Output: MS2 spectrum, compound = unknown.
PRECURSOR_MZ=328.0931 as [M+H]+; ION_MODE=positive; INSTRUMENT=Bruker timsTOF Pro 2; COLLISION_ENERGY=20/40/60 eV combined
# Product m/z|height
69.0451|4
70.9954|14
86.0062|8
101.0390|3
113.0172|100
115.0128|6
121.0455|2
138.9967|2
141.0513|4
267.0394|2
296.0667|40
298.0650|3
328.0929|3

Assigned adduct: [M+H]+. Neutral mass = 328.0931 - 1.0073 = 327.0858 Da.
We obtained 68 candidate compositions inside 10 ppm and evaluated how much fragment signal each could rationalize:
C14H15F2N3O2S +1.6 ppm, 98%
C11H16F3N3O3S -1.9 ppm, 97%
C11H13F4N3O4 +4.9 ppm, 97%
C17H14FN3OS +5.1 ppm, 96%
C14H18FN3OS2 -5.2 ppm, 96%
Fragment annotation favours C14H15F2N3O2S, with a +1.6 ppm error and RDBE of 8.
Peak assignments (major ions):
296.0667 C13H12F2N3OS+, loss of methanol (CH4O)
141.0513 C8H7F2+, loss of C6H9N3O2S
113.0172 C4H5N2S+, loss of C10H11F2NO2
86.0062 C3H4NS+, loss of C11H12F2N2O2
69.0451 C3H5N2+, loss of C11H11F2NO2S
The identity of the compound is COCc1csc(NC(=O)NCCc2cc(F)ccc2F)n1, formula C14H15F2N3O2S.
